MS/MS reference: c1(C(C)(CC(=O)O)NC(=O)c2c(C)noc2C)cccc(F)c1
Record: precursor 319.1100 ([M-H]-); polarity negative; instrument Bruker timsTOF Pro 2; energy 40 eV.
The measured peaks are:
idx	mz	rel_int	Ion
1	259.089	6	C14H12FN2O2-
2	243.057	3
3	139.051	100	C6H7N2O2-
4	138.042	3	C6H6N2O2-
5	135.062	5	C9H8F-
6	121.041	4	C6H5N2O-
7	96.045	43	C5H6NO-
8	82.029	7	C4H4NO-
